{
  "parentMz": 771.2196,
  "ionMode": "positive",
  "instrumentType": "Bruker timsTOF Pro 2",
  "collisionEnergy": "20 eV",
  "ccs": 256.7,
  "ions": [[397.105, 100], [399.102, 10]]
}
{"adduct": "[2M+Na]+", "formula": "C18H19ClN4O3"}
